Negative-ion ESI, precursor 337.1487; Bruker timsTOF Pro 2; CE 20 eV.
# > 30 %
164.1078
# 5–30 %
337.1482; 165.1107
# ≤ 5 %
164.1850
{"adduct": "[M-H]-", "formula": "C16H20F2N4O2", "fragments": "164.1078 C10H14NO-", "groups": "urea; furan; pyrazole", "smiles": "n1(CC(F)F)cc(NC(=O)N2CCCCCC2c2ccco2)cn1"}
